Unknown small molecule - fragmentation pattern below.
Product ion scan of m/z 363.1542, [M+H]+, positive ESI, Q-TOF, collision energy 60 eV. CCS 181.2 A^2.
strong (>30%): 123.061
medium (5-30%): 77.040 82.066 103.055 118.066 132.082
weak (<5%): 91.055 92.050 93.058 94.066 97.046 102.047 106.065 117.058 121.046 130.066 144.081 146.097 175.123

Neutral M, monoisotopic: 362.1464. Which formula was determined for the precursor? C19H24FN2O2S+. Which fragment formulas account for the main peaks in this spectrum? 144.081 C10H10N+; 123.061 C8H8F+; 97.046 C6H6F+; 82.066 C5H8N+. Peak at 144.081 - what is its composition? C10H10N+. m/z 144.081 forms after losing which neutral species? C9H14FNO2S. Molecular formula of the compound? C19H23FN2O2S. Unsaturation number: 9. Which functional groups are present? sulfonamide, benzene ring, pyridine, piperidine, aryl fluoride. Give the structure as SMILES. N1(S(=O)(=O)Cc2ccc(C)cc2F)CCC(Cc2cccnc2)CC1.
